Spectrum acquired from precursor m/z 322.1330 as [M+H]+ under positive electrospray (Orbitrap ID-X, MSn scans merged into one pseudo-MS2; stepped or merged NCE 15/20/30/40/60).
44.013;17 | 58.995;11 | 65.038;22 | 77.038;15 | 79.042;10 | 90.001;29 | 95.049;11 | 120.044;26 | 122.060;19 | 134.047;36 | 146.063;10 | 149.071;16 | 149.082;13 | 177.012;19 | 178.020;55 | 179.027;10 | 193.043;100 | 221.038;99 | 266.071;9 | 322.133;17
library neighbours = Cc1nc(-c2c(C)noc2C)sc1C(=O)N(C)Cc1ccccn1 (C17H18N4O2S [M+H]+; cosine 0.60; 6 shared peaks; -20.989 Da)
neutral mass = 321.1259
formula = C14H19N5O2S
groups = amide; methoxy; thioether; benzene ring
smiles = COc1ccccc1-n1nnnc1SCC(=O)NC(C)(C)C
